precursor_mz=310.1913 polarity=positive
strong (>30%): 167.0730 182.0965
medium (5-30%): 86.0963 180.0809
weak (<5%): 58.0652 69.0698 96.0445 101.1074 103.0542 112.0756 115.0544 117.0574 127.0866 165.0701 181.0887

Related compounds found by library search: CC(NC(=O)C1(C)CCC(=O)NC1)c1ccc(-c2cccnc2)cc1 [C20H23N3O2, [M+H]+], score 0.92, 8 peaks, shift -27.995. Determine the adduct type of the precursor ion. [M+H]+. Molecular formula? C19H23N3O. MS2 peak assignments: 182.0965 C13H12N+; 181.0887 C13H11N+; 180.0809 C13H10N+; 86.0963 C5H12N+; 69.0698 C5H9+. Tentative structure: O=C(NC(Cc1ccccn1)c1ccccc1)N1CCCCC1. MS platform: Orbitrap ID-X. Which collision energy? 60% (normalized).
